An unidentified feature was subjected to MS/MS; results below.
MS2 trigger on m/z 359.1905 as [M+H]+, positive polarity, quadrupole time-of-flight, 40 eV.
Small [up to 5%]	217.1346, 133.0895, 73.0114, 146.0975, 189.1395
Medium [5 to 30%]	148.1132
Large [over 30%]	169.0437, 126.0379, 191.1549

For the [M+H]+ case the neutral comes to 359.1905 - 1.0073 = 358.1832 Da.
55 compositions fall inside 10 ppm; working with C19H26N4OS (+1.4 ppm; RDBE 9).
How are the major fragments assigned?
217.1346 C13H17N2O+, loss of C6H10N2S
191.1549 C12H19N2+, loss of C7H8N2OS
169.0437 C7H9N2OS+, loss of C12H18N2
148.1132 C10H14N+, loss of C9H13N3OS
126.0379 C6H8NS+, loss of C13H19N3O
Each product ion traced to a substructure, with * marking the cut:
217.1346 *C(=O)N1CCN(c2cc(C)ccc2C)CC1
191.1549 *N1CCN(c2cc(C)ccc2C)CC1
169.0437 *C(=O)NCCc1ncc(C)s1
126.0379 *CCc1ncc(C)s1
In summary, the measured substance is c1c(C)ccc(C)c1N1CCN(C(=O)NCCc2ncc(C)s2)CC1, of composition C19H26N4OS.
